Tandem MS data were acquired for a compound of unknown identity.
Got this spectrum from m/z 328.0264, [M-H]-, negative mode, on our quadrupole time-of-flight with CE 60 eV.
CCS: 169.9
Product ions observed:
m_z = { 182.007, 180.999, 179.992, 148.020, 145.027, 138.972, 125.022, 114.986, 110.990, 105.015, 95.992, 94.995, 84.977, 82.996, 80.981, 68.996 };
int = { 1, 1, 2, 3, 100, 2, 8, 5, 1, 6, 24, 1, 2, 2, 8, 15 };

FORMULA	C14H10F3NO3S
GROUPS	ester; amide; methoxy; benzene ring; thiophene; trifluoromethyl
SMILES	COC(=O)c1csc(NC(=O)c2ccccc2C(F)(F)F)c1
